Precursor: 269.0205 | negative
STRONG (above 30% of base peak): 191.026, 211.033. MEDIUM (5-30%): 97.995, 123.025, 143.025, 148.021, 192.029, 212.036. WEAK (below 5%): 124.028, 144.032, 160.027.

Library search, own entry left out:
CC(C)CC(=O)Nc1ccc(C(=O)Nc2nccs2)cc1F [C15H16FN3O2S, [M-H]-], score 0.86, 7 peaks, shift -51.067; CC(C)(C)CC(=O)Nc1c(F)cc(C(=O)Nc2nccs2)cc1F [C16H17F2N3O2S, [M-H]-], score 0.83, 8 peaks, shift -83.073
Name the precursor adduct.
[M-H]-
Neutral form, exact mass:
270.0275
Composition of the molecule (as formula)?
C11H8F2N2O2S
Assign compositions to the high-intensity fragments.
148.021 C8H3FNO-, 123.025 C7H4FO-, 97.995 C3H2N2S-
In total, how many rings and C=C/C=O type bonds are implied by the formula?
8
Compound:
4-(difluoromethoxy)-N-(1,3-thiazol-2-yl)benzamide
Best-matching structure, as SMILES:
O=C(Nc1nccs1)c1ccc(OC(F)F)cc1
Instrument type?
Bruker timsTOF Pro 2
Which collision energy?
40 eV
Collision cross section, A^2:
154.2
